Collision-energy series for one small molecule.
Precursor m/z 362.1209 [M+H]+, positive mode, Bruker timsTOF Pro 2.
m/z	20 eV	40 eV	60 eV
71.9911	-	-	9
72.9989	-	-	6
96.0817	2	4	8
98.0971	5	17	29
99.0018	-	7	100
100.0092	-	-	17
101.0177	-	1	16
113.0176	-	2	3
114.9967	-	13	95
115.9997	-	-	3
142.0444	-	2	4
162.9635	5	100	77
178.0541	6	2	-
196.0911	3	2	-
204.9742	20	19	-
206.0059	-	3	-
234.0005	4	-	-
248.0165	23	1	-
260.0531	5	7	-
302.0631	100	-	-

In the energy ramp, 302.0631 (C11H16N3O3S2+) starts as the base peak and 99.0018 (C3H3N2S+) ends as it.
Elemental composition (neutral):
C14H23N3O4S2
Give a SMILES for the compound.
CCCOC1CCCN(S(=O)(=O)c2cnc(NC(C)=O)s2)CC1
